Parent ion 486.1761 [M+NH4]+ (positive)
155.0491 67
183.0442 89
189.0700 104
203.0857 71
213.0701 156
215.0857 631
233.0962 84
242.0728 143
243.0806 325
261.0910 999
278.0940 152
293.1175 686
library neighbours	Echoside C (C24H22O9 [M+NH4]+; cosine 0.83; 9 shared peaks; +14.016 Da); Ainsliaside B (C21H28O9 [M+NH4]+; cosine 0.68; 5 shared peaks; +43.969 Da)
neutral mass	468.1420
formula	C25H24O9
precursor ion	C25H28NO9+
name	Echoside B
smiles	OC(=O)C1OC(Oc2cc(-c3ccccc3)c(OC)c(O)c2-c2ccccc2)C(O)C(O)C1O
main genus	Streptomyces
instrument	Orbitrap ID-X, MSn scans merged into one pseudo-MS2
collision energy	merged NCE 15/20/40/60
